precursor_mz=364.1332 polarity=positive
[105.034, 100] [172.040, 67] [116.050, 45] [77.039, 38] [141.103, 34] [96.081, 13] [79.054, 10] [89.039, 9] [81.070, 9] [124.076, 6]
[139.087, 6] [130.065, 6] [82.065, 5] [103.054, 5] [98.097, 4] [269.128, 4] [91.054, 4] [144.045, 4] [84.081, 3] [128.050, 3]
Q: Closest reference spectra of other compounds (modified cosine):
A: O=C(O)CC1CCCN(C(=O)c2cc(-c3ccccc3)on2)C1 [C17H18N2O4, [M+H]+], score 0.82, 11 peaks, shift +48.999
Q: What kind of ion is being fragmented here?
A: [M+H]+
Q: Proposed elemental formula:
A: C17H21N3O4S
Q: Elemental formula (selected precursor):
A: C17H22N3O4S+
Q: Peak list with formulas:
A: 172.040 C10H6NO2+; 116.050 C8H6N+; 105.034 C7H5O+
Q: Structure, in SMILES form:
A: c1(C(=O)N2CCCCC2CNS(C)(=O)=O)cc(-c2ccccc2)on1
Q: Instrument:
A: Bruker timsTOF Pro 2
Q: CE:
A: 60 eV
Q: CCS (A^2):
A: 183.6
